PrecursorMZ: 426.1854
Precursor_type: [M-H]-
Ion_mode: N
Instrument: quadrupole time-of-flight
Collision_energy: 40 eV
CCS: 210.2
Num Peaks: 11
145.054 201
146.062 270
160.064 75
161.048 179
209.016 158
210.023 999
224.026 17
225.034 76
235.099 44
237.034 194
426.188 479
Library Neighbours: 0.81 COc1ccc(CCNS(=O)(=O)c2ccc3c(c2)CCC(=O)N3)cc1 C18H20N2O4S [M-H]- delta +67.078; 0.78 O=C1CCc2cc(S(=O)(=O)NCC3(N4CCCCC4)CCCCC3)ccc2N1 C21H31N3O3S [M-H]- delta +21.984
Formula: C23H29N3O3S
Smiles: CC1CCN(C(CNS(=O)(=O)c2ccc3c(c2)CCC(=O)N3)c2ccccc2)CC1
